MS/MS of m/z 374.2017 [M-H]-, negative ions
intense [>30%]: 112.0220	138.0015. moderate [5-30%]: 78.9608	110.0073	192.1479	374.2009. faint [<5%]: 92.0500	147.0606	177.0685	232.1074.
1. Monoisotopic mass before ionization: 375.2093
2. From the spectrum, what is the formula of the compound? C19H29N5OS
3. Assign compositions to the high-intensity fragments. 138.0015 C6H4NOS-, 112.0220 C5H6NS-, 110.0073 C5H4NS-, 92.0500 C6H6N-
4. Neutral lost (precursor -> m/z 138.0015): C13H24N4
5. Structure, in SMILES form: CCN1CCCC(CN(C)C(=O)Nc2cscc2C)C1c1cnn(C)c1
6. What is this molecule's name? 1-{[(2R,3S)-1-ethyl-2-(1-methyl-1H-pyrazol-4-yl)piperidin-3-yl]methyl}-1-methyl-3-(4-methylthiophen-3-yl)urea
7. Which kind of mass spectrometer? Bruker timsTOF Pro 2
8. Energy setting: 40 eV
9. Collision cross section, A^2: 189.3
